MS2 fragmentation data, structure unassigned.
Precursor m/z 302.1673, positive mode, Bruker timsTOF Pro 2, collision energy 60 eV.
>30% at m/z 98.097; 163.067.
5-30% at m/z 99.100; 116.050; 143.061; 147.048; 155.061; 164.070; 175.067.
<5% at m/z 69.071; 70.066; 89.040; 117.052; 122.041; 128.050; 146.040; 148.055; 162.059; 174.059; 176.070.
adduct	[M+H]+
formula	C17H20FN3O
smiles	CC(=O)N1CCC(CNc2ccnc3c(F)cccc23)CC1
